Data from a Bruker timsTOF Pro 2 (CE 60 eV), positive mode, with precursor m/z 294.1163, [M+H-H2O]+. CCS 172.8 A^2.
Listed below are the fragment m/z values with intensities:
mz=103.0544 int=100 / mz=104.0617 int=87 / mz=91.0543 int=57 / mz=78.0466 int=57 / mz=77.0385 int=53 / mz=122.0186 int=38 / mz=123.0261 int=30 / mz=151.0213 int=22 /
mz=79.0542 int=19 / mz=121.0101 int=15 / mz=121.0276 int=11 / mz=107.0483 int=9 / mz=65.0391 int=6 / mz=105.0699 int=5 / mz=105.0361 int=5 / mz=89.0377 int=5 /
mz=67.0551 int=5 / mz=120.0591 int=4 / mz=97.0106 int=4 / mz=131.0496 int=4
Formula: C15H21NO4S
Groups: amide; alcohol; benzene ring
Smiles: CCc1ccc(C(=O)NC2CC(C)(O)C2)cc1S(C)(=O)=O
Name: 4-ethyl-3-methanesulfonyl-N-[(1r,3s)-3-hydroxy-3-methylcyclobutyl]benzamide
